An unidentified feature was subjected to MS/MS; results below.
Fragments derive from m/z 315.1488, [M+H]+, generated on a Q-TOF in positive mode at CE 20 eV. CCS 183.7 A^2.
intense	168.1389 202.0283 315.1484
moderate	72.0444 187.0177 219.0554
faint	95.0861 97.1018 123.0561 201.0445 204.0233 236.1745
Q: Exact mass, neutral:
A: 314.1413
Q: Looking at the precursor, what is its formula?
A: C13H23N4O3S+
Q: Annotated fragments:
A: 202.0283 C6H8N3O3S+, 187.0177 C6H7N2O3S+, 168.1389 C10H18NO+
Q: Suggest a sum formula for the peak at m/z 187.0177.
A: C6H7N2O3S+
Q: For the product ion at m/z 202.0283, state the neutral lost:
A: C7H15N
Q: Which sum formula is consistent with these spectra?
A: C13H22N4O3S
Q: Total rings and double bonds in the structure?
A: 5
Q: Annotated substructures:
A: amide; sulfonamide; pyrazole
Q: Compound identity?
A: N-(3-methylcyclohexyl)-3-(4-sulfamoyl-1H-pyrazol-1-yl)propanamide
Q: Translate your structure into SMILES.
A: CC1CCCC(NC(=O)CCn2cc(S(N)(=O)=O)cn2)C1
